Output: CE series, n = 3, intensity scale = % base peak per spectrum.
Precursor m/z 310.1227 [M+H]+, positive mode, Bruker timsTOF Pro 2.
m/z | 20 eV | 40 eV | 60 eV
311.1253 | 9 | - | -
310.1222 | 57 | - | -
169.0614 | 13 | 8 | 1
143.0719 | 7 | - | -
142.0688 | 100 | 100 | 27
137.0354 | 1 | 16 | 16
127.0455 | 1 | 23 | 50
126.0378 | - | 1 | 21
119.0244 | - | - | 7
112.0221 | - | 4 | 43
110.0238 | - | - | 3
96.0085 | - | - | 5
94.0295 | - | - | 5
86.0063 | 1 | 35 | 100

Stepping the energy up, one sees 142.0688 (C7H12NS+) lose its lead to 86.0063 (C3H4NS+).
- Peak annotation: 169.0614 C7H9N2O3+, 142.0688 C7H12NS+, 137.0354 C6H5N2O2+, 127.0455 C6H9NS+, 126.0378 C6H8NS+, 86.0063 C3H4NS+
- Assigned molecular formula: C14H19N3O3S
- Structure, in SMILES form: COC(=O)C1=C(C)NC(=O)NC1c1cnc(C(C)(C)C)s1
